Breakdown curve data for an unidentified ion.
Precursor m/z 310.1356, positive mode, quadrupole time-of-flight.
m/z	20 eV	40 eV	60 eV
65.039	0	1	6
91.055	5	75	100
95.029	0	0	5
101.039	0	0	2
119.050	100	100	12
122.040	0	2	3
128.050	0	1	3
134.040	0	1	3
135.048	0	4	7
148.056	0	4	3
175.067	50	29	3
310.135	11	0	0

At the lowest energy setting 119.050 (C8H7O+) is the base peak; at the highest, 91.055 (C7H7+) is.
ADDUCT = [M+H]+
FORMULA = C18H16FN3O
SMILES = c1cc(CNC(=O)c2ccccc2C)nn1-c1ccccc1F
